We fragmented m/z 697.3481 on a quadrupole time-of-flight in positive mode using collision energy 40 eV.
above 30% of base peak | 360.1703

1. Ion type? [2M+Na]+
2. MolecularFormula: C20H23N3O2
3. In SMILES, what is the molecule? COc1ccccc1C1CC1C(=O)Nc1ccc(N2CCCC2)cn1
